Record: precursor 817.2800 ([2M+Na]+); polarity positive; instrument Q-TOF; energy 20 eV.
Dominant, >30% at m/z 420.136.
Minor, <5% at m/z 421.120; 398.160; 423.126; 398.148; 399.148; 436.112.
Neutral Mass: 397.1460
Formula: C21H23N3O3S
